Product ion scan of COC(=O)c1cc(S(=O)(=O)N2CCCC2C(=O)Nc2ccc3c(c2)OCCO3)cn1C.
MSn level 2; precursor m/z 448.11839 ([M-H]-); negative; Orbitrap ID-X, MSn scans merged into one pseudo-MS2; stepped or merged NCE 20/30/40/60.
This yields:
63.01135 = 6 = C4HN- / 78.03494 = 20 = C5H4N- / 79.04278 = 9 = C5H5N- / 80.05054 = 14 = C5H6N- / 92.05046 = 3 = C6H6N- / 94.02982 = 6 = C5H4NO- / 96.04535 = 5 = C5H6NO- / 106.03002 = 3 = C6H4NO- / 108.04547 = 5 = C6H6NO- / 110.06117 = 3 = C6H8NO- / 122.02461 = 19 = C6H4NO2- / 123.03258 = 29 = C6H5NO2- / 124.04037 = 100 = C6H6NO2- / 138.05613 = 76 = C7H8NO2- / 150.05564 = 5 = C8H8NO2- / 201.06687 = 4 = C11H9N2O2- / 202.01767 = 63 = C7H8NO4S- / 233.09295 = 19 = C12H13N2O3- / 297.05480 = 5 = C12H13N2O5S- / 448.11818 = 11 = C20H22N3O7S-
